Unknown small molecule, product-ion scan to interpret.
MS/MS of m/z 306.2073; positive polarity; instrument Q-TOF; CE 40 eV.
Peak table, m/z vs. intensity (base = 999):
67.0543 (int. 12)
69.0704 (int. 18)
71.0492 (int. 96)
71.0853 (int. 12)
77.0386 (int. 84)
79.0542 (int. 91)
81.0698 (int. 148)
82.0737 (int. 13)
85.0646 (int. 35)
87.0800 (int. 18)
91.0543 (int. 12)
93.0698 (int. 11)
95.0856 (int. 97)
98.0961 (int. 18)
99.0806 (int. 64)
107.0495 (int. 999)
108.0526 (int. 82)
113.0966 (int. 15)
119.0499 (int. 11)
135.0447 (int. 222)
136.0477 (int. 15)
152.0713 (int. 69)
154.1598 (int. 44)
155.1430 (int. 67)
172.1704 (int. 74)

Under [M+H]+, neutral M equals 306.2073 - 1.0073 = 305.2000 Da.
Formula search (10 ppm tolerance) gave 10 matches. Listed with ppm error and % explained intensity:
C15H28FNO4 -0.7 ppm, 18%
C18H27NO3 +3.0 ppm, 78%
C11H24FN7O2 +8.1 ppm, 22%
C13H25F2N5O -8.8 ppm, 22%
Best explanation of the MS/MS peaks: C18H27NO3 (+3.0 ppm, RDBE 6).
Product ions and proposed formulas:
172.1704 C10H22NO+, loss of C8H6O2
152.0713 C8H10NO2+, loss of C10H18O
135.0447 C8H7O2+, loss of C10H21NO
107.0495 C7H7O+, loss of C11H21NO2
95.0856 C7H11+, loss of C11H17NO3
81.0698 C6H9+, loss of C12H19NO3
79.0542 C6H7+, loss of C12H21NO3
77.0386 C6H5+, loss of C12H23NO3; phenyl
71.0492 C4H7O+, loss of C14H21NO2
Assigned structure CC(C)(C)C1OCCCC1CNC(=O)Cc1ccccc1O; molecular formula C18H27NO3.
